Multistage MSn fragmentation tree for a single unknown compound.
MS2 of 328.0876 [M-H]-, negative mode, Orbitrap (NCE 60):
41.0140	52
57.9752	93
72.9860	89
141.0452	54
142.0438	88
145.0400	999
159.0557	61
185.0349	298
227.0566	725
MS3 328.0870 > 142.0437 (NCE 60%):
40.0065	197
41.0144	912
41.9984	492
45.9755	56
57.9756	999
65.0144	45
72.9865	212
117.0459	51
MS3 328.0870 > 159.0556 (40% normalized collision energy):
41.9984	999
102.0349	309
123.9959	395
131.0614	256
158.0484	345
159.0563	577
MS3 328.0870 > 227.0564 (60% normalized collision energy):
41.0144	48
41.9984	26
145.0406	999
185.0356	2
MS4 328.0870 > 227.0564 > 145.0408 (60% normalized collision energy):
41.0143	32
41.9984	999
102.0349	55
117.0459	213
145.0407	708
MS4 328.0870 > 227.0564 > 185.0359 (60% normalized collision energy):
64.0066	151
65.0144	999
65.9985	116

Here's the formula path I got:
C15H14N5O2S- -(C10H6N2O2)-> C5H8N3S-
C15H14N5O2S- -(C6H7N3OS)-> C9H7N2O-
{"formula": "C15H15N5O2S", "smiles": "CCCc1nnc(NC(=O)Cn2cnc3ccccc3c2=O)s1", "name": "2-(4-Oxo-4H-quinazolin-3-yl)-N-(5-propyl-[1,3,4]thiadiazol-2-yl)-acetamide"}
